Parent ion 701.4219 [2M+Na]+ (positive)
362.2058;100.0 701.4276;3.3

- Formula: C17H29N3O4
- Instrument: Bruker timsTOF Pro 2
- Energy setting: 20 eV
- Collision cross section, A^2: 259.6
